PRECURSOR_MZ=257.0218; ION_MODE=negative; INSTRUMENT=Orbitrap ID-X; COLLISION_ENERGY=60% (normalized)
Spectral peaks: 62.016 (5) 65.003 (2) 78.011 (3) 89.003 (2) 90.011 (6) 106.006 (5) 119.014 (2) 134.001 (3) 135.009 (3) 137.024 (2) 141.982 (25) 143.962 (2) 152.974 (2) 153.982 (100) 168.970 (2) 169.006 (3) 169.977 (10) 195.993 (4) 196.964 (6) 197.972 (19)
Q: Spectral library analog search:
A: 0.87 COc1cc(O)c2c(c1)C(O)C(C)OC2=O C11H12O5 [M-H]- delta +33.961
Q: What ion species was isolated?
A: [M-H]-
Q: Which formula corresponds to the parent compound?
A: C11H11ClO5
Q: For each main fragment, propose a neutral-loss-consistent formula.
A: 197.972 C8H3ClO4-, 196.964 C8H2ClO4-, 195.993 C9H5ClO3-, 169.977 C7H3ClO3-, 153.982 C7H3ClO2-, 141.982 C6H3ClO2-, 106.006 C6H2O2-, 90.011 C6H2O-
Q: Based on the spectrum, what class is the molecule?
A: Organoheterocyclic compounds > Benzopyrans > 2-benzopyrans
Q: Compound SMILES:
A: COc1cc2c(c(O)c1Cl)C(=O)OC(C)C2O
Q: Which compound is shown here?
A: 4-hydroxy-6-methoxy-7-chloromellein
